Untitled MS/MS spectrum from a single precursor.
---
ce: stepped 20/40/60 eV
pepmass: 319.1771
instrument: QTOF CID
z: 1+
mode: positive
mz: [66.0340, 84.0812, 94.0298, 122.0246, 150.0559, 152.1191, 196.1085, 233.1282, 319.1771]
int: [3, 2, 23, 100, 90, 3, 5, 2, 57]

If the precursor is [M+H]+, then M = 319.1771 - 1.0073 = 318.1698 Da.
The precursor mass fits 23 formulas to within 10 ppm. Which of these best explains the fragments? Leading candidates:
C9H22N10OS -0.2 ppm, 100%
C16H22N4O3 +2.0 ppm, 100%
C11H23ClN8O +4.7 ppm, 100%
C10H23N8O2P +5.2 ppm, 100%
C9H19FN10O2 +6.8 ppm, 100%
Fragment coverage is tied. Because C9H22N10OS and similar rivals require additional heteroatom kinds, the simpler C16H22N4O3 is chosen (+2.0 ppm; RDBE 8).
Explaining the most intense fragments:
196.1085 C9H14N3O2+, loss of C7H9NO
152.1191 C8H14N3+, loss of C8H9NO3
150.0559 C8H8NO2+, loss of C8H15N3O
122.0246 C6H4NO2+, loss of C10H19N3O
94.0298 C5H4NO+, loss of C11H19N3O2
Fragment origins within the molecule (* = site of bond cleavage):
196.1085 *C(=O)N1CCCC(N2CCNC2=O)C1
150.0559 *C(=O)c1ccc(OCC)nc1
122.0246 *Oc1ccc(C(*)=O)cn1
94.0298 *Oc1ccc(*)cn1
So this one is 1-[1-(6-ethoxypyridine-3-carbonyl)piperidin-3-yl]imidazolidin-2-one, C16H22N4O3, with SMILES CCOc1ccc(C(=O)N2CCCC(N3CCNC3=O)C2)cn1.
